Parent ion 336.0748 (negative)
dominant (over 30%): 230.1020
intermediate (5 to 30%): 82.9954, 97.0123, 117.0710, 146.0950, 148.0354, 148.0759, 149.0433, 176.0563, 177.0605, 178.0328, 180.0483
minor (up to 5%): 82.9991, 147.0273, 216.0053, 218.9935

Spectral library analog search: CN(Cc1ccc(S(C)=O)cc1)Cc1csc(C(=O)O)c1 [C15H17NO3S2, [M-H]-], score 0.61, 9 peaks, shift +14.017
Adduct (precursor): [M-H]-
Neutral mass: 337.0806
Formula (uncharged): C16H19NO3S2
Write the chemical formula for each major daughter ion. 230.1020 C14H16NS-; 180.0483 C9H10NOS-; 149.0433 C9H9S-
Groups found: carboxylic acid; tertiary amine; benzene ring; thiophene
What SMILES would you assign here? CC(c1ccc(S(C)=O)cc1)N(C)Cc1csc(C(=O)O)c1
Instrument: Bruker timsTOF Pro 2
Energy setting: 40 eV
Collision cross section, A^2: 175.6
